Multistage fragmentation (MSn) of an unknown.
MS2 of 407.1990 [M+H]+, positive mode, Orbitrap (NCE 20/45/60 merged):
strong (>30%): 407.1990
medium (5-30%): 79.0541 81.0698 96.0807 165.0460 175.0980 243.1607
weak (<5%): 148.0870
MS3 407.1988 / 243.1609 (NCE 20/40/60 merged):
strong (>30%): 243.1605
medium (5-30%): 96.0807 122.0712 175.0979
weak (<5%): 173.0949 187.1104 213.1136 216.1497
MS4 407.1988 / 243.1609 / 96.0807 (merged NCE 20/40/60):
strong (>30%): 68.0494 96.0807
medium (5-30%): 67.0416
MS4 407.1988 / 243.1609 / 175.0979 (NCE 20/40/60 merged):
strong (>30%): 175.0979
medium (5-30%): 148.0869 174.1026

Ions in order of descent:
C22H24FN6O+, minus C8H5FN2O gives C14H19N4+, minus C8H9N3 gives C6H10N+
C22H24FN6O+, minus C8H5FN2O gives C14H19N4+, minus C5H8 gives C9H11N4+
formula: C22H23FN6O
smiles: Cc1cc(N2CCC(Cn3cnc4cc(F)ccc4c3=O)CC2)n2nc(C)cc2n1
